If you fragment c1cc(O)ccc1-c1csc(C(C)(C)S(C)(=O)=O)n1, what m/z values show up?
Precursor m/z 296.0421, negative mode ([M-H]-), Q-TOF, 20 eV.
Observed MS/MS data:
m/z 63.963 (3) O2S-, m/z 78.986 (25) CH3O2S-, m/z 149.006 (2), m/z 216.049 (100) C12H10NOS-, m/z 296.042 (18) C13H14NO3S2-.
Ion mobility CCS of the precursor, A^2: 172.3
